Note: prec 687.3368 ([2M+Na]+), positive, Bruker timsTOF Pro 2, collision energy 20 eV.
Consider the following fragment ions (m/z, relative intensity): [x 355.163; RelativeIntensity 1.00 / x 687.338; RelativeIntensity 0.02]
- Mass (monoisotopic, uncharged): 332.1736
- Which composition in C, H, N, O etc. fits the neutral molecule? C18H24N2O4
- Give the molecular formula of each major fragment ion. 355.163 C18H24N2NaO4+
